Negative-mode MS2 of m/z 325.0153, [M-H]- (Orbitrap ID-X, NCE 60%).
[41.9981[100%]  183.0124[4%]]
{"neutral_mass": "326.0225", "formula": "C14H12Cl2N2O3", "fragments": "41.9981 CNO-", "rdbe": "9", "smiles": "O=C(NCCNC(=O)c1ccc(Cl)cc1Cl)c1ccco1"}
